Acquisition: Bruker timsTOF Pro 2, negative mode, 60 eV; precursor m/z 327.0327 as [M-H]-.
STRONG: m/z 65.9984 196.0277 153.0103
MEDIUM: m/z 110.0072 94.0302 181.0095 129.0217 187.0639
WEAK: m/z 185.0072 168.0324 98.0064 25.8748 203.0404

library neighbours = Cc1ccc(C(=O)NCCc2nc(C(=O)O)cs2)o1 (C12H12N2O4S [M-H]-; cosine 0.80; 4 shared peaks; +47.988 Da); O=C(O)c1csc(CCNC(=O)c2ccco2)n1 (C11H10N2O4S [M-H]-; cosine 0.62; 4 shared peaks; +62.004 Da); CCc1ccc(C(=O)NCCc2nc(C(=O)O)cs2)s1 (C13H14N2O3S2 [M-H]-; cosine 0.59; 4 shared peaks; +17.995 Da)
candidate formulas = C12H13ClN4O3S (+0.9 ppm), C10H6F6N4O2 (+1.5 ppm), C12H15F3O3S2 (-4.6 ppm), C9H12F3N4O2PS (+8.9 ppm); 107 CHNOPSFCl formulas within 10 ppm
formula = C12H13ClN4O3S
smiles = Cc1c(Cl)c(C(=O)NCCc2nc(C(=O)O)cs2)nn1C
